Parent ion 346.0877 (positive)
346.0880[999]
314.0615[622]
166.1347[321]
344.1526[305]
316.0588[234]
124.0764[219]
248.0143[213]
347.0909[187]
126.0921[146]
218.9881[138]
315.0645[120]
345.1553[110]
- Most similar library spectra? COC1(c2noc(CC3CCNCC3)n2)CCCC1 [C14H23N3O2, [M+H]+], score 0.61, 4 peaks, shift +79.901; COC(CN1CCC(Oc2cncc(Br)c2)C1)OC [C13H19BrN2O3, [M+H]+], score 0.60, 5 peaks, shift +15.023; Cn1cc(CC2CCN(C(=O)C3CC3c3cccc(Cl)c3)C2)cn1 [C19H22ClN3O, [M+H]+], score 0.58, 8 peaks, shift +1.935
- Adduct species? [M+H]+
- Mass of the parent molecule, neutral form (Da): 345.0802
- Which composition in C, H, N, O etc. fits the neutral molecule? C15H20ClNO4S
- Peak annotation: 314.0615 C14H17ClNO3S+, 248.0143 C9H11ClNO3S+, 124.0764 C7H10NO+
- Output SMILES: COCc1cc(Cl)cc(S(=O)(=O)N2CCC3(CCOC3)C2)c1
- Instrument: Bruker timsTOF Pro 2
- Collision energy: 20 eV
- Collision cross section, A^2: 178.6
